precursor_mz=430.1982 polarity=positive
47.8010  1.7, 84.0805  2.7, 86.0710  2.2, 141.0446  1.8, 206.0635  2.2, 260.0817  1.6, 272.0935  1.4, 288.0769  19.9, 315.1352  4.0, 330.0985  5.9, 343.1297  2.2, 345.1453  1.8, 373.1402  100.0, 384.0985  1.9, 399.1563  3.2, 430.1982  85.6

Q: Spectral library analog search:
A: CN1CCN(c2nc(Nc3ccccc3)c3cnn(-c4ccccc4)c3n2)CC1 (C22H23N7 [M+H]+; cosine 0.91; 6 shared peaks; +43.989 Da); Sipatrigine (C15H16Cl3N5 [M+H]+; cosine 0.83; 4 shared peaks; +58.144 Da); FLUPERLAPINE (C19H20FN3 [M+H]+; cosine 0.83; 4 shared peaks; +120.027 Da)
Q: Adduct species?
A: [M+H]+
Q: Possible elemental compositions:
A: C15H24F5N7O2 (-0.6 ppm), C23H23N7O2 (-0.9 ppm), C22H27N3O6 (+2.2 ppm), C16H28N7O5P (+4.6 ppm); 63 CHNOPSFCl formulas within 5 ppm
Q: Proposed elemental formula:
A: C23H23N7O2
Q: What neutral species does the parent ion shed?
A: CH5N (methylamine) to 399.1563
Q: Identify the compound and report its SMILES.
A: CN1CCN(c2nc(Nc3ccc4c(c3)OCO4)c3cnn(-c4ccccc4)c3n2)CC1
Q: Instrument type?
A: Orbitrap ID-X
Q: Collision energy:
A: stepped or merged NCE 20/45/60
